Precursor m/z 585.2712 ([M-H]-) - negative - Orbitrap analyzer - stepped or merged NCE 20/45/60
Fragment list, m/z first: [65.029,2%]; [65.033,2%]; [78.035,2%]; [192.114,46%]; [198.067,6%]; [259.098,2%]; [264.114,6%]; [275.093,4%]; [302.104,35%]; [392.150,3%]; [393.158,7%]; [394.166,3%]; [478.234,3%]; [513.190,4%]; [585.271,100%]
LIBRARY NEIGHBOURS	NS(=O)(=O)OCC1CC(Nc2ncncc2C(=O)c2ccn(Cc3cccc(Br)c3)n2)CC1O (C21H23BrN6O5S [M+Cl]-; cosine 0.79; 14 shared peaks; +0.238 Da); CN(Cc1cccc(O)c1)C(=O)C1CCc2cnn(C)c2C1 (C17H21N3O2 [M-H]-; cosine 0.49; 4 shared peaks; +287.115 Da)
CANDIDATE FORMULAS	C34H34N8O2 (-3.4 ppm), C21H44ClFN10O2S2 (+3.8 ppm), C20H44FN10O3PS2 (+4.1 ppm); 231 CHNOPSFCl formulas within 5 ppm
FORMULA	C34H34N8O2
FRAGMENTS	302.104 C17H12N5O-, 264.114 C16H14N3O-, 192.114 C10H14N3O-
CLASS	Benzene and substituted derivatives / Anilides
SMILES	Cc1ccc(NC(=O)c2ccc(CN(CCN(C)C)C(=O)c3cccnc3)cc2)cc1Nc1nccc(-c2cccnc2)n1
NAME	PDGFRalpha kinase inhibitor 1
